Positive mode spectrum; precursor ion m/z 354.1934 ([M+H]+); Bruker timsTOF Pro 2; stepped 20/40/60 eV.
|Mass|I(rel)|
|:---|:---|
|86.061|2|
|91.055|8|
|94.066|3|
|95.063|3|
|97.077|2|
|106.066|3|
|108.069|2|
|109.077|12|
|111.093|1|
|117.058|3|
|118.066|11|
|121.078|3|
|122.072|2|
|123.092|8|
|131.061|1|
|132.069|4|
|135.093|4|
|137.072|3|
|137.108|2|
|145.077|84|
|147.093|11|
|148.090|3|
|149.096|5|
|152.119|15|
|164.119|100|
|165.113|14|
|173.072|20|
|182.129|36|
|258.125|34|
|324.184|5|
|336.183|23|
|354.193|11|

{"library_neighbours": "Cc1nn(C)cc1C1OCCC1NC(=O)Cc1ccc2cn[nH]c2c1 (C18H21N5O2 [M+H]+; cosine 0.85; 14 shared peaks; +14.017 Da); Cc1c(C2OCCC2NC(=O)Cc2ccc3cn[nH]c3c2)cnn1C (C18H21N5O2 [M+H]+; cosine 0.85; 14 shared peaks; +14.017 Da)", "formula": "C19H23N5O2", "groups": "amide, benzene ring, pyrazole", "smiles": "Cc1nn(C)cc1C1OCCC1NC(=O)Cc1nn(C)c2ccccc12"}
